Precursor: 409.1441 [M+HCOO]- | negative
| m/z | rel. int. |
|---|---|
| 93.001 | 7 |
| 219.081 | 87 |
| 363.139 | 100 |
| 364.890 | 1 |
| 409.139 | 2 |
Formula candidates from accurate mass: C18H24N2O4S (+0.6 ppm), C17H22FN4O2P (-1.5 ppm), C10H23ClF2N6O4 (+5.9 ppm), C16H27ClFN2O2P (-6.5 ppm), C18H25ClN4S (-8.1 ppm); 89 CHNOPSFCl formulas within 10 ppm. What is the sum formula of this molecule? C18H24N2O4S. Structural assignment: CCS(=O)(=O)C1CCN(C(=O)NCc2c(C)oc3ccccc23)CC1. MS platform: Bruker timsTOF Pro 2. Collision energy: stepped 20/40/60 eV. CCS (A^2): 205.5.
